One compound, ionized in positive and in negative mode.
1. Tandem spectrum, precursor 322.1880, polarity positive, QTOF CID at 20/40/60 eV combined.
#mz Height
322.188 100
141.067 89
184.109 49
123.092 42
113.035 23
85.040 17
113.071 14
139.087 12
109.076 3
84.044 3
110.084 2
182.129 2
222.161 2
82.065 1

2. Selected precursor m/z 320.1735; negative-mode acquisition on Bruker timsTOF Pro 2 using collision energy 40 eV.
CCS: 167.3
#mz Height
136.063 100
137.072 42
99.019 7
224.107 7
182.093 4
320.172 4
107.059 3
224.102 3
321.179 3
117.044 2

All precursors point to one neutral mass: 321.1807 from 322.1880 as [M+H]+, 321.1808 from 320.1735 as [M-H]-.
{"formula": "C15H23N5O3", "fragments": "from the [M-H]- precursor, 182.093 C8H12N3O2-, 137.072 C7H9N2O-, 99.019 C3H3N2O2-", "smiles": "Cc1n[nH]c(C)c1C1COCCN1CCCN1C(=O)CNC1=O"}
